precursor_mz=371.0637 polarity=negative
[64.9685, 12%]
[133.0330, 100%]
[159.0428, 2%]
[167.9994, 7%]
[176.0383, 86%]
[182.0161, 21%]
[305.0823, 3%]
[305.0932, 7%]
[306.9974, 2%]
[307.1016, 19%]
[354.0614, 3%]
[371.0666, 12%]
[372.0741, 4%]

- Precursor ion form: [M-H]-
- Formula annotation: C16H18ClFN2O3S
- Main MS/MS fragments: 182.0161 C9H6ClFN-; 176.0383 C6H10NO3S-; 133.0330 C5H9O2S-
- What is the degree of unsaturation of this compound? 8
- Translate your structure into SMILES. O=C(NCCc1c[nH]c2cc(F)c(Cl)cc12)C1CCCS(=O)(=O)C1
- Instrument: Bruker timsTOF Pro 2
- Energy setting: 40 eV
- CCS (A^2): 201.7
